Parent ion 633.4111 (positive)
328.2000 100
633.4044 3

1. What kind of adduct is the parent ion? [2M+Na]+
2. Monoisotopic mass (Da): 305.2103
3. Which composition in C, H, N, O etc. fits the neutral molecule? C17H27N3O2
4. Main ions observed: 328.2000 C17H27N3NaO2+
5. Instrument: Bruker timsTOF Pro 2
6. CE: stepped 20/40/60 eV
7. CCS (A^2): 254.7
